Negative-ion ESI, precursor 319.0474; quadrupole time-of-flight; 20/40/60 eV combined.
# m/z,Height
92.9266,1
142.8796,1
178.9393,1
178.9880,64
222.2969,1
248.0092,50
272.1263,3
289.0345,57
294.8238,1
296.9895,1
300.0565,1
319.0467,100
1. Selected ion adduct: [M-H]-
2. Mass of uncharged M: 320.0539
3. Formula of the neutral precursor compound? C13H12ClF3N2O2
4. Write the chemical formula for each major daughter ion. 289.0345 C12H9ClF3N2O-; 248.0092 C10H6ClF3NO-; 178.9880 C7H3ClF3-
5. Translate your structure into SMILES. CC(=O)N1CC(NC(=O)c2cc(Cl)cc(C(F)(F)F)c2)C1
